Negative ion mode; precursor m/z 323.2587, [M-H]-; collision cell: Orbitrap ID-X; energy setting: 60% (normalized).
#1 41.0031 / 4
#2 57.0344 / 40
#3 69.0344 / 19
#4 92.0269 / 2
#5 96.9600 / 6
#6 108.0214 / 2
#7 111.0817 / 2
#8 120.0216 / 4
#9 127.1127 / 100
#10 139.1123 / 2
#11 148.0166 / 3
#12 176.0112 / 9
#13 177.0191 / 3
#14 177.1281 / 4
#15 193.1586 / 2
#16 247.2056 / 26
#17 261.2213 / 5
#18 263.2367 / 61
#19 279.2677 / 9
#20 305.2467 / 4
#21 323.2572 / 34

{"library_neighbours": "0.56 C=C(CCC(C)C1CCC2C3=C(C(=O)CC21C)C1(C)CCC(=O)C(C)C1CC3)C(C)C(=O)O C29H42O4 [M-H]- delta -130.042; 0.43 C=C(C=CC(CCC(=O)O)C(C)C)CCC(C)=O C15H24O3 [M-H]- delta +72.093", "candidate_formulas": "C20H36O3 (-1.4 ppm), C13H33FN6O2 (+3.3 ppm)", "formula": "C20H36O3", "precursor_ion": "C20H35O3-", "fragments": "263.2367 C18H31O-, 127.1127 C8H15O-, 57.0344 C3H5O-", "class": "Diterpenoids", "groups": "carboxylic acid; alcohol", "smiles": "CC(CCC1C(C)(O)CCC2C(C)(C)CCCC21C)CC(=O)O", "name": "Labdanolic acid"}
